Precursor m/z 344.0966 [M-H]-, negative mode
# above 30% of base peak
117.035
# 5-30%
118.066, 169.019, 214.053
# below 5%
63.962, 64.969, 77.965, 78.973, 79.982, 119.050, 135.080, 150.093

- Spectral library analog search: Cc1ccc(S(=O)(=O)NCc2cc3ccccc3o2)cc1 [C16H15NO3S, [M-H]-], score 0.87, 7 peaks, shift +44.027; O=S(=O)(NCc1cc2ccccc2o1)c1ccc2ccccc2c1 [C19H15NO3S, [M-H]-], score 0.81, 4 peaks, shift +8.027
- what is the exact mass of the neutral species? 345.1035
- Write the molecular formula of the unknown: C18H19NO4S
- Give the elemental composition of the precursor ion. C18H18NO4S-
- Detected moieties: methoxy, sulfonamide, benzene ring, furan
- 2D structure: COCCc1ccc(S(=O)(=O)NCc2cc3ccccc3o2)cc1
- MS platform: Bruker timsTOF Pro 2
- Energy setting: 60 eV
- CCS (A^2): 186.6
